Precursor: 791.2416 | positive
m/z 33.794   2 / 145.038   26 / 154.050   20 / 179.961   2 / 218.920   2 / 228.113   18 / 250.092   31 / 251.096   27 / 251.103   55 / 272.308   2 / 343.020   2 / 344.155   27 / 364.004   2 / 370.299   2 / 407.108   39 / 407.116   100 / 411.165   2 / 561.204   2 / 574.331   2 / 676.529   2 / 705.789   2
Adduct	[2M+Na]+
Neutral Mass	384.1256
Formula	C19H20N4O3S
Fragments	251.096 C11H15N4OS+, 228.113 C13H14N3O+
Name	1-{imidazo[1,2-a]pyridine-2-carbonyl}-N-phenylpiperidine-3-sulfonamide
Smiles	O=C(c1cn2ccccc2n1)N1CCCC(S(=O)(=O)Nc2ccccc2)C1
Instrument	Bruker timsTOF Pro 2
Collision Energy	60 eV
Ccs	265.2
